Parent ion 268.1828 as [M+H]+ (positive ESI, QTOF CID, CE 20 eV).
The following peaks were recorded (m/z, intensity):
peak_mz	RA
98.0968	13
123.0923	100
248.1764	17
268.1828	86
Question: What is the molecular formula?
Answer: C14H22FN3O
Question: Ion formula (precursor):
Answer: C14H23FN3O+
Question: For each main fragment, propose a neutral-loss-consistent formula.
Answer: 248.1764 C14H22N3O+; 98.0968 C6H12N+
Question: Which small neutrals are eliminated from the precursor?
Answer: FH (hydrogen fluoride) to 248.1764
Question: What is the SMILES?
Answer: n1(C)cc(C(C)(C)C(=O)N2CCCC(C)(F)C2)cn1
Question: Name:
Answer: 1-(3-fluoro-3-methylpiperidin-1-yl)-2-methyl-2-(1-methyl-1H-pyrazol-4-yl)propan-1-one
